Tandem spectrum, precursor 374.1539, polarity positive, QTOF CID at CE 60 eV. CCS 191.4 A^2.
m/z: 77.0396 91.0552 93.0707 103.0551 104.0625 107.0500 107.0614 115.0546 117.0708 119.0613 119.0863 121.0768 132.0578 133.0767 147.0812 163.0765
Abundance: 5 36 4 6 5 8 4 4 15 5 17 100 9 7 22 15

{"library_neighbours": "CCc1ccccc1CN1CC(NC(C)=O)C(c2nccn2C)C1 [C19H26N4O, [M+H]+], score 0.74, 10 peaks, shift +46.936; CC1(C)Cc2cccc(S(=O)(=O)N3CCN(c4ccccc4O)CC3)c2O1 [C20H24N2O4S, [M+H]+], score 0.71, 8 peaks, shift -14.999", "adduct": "[M+H]+", "neutral_mass": "373.1460", "formula": "C19H23N3O3S", "precursor_ion": "C19H24N3O3S+", "rdbe": "10", "smiles": "CC1(C)Cc2cc(S(=O)(=O)N3CCC(c4ccncn4)CC3)ccc2O1", "name": "4-{1-[(2,2-dimethyl-2,3-dihydro-1-benzofuran-5-yl)sulfonyl]piperidin-4-yl}pyrimidine"}
